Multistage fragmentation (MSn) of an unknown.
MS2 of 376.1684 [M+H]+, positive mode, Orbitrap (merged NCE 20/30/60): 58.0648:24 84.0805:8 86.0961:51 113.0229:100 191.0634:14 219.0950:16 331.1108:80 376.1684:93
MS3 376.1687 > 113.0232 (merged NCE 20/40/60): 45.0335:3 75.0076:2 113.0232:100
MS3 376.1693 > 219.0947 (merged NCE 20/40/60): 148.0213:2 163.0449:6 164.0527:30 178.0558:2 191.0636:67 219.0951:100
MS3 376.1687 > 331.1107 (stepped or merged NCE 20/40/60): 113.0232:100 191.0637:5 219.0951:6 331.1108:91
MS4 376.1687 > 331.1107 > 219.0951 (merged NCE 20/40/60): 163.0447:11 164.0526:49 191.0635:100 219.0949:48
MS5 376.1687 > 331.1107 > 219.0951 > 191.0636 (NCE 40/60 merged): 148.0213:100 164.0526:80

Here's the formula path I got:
C19H26N3O3S+ -(C14H21N3S)-> C5H5O3+
C19H26N3O3S+ -(C7H11NO3)-> C12H15N2S+
C19H26N3O3S+ -(C2H7N)-> C17H19N2O3S+ -(C5H4O3)-> C12H15N2S+ -(C2H4)-> C10H11N2S+
Question: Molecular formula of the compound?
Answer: C19H25N3O3S
Question: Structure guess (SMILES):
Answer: Cc1cc(C)c2nc(N(CCCN(C)C)C(=O)C3=COCCO3)sc2c1
